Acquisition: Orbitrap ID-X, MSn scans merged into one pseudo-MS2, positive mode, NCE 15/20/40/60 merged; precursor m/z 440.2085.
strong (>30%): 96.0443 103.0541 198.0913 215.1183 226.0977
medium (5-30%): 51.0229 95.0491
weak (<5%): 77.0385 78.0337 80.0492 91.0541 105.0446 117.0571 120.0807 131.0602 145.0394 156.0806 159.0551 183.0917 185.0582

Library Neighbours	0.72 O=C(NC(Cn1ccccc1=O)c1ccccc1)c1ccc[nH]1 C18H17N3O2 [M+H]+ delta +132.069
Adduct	[M+H]+
Formula	C26H25N5O2
Precursor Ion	C26H26N5O2+
Fragments	226.0977 C13H12N3O+; 215.1183 C13H15N2O+; 198.0913 C13H12NO+; 103.0541 C8H7+; 96.0443 C5H6NO+
Diagnostic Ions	77.0385 = phenyl
Groups	urea, benzene ring, pyridine, pyrazole
Smiles	O=C(Nc1cc(C2CC2)nn1-c1ccccc1)NC(Cn1ccccc1=O)c1ccccc1
